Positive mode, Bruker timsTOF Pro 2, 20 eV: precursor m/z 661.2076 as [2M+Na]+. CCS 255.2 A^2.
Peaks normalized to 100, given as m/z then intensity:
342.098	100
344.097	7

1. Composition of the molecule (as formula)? C16H18ClN3O2
